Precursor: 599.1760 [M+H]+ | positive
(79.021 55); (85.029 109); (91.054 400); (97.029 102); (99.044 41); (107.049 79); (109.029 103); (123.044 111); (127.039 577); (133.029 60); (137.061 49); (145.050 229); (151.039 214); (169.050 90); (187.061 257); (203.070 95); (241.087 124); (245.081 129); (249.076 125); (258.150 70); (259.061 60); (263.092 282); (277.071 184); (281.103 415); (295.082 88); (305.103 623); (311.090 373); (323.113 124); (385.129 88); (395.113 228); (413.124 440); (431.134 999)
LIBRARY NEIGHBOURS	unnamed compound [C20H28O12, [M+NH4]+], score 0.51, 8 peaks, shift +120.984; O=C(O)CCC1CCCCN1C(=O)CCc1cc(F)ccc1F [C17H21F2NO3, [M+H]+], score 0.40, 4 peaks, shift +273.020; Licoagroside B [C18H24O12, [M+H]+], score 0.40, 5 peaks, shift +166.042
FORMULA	C30H30O13
PRECURSOR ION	C30H31O13+
NP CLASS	Shikimates and Phenylpropanoids; Phenylethanoids (C6-C2); Phenylethanoids
SMILES	c1ccccc1CC(=O)OC1C(OC(=O)CC2(O)C=CC(=O)C=C2)OC(COC(=O)CC2(O)C=CC(=O)C=C2)C(O)C1O
NAME	Jacaglabroside b
INSTRUMENT	Orbitrap ID-X
COLLISION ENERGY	NCE 15%
